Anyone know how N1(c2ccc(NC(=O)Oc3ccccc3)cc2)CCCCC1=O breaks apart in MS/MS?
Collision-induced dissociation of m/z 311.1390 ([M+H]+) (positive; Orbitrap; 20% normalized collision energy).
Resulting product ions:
S over 30% at m/z 217.0972 [C12H13N2O2+] 311.1388 [C18H19N2O3+].
M 5 to 30% at m/z 95.0490 [C6H7O+] 106.0650 [C7H8N+].
